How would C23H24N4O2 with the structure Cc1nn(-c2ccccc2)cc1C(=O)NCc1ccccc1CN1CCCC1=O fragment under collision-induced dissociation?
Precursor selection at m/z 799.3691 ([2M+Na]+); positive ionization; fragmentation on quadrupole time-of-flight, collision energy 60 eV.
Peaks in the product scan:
(185.0718 9) = C11H9N2O+ / (188.1084 4) = C12H14NO+ / (411.1791 100) = C23H24N4NaO2+
CCS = 281.5
